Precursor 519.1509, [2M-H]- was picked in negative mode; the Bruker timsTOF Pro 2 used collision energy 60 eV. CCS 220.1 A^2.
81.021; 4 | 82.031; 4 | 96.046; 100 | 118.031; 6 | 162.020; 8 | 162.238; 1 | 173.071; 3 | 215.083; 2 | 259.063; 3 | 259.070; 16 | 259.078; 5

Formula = C13H12N2O4
Fragments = 162.020 C8H4NO3-, 118.031 C7H4NO-, 96.046 C5H6NO-
Smiles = Cc1cc(CC(=O)Nc2cccc(C(=O)O)c2)no1
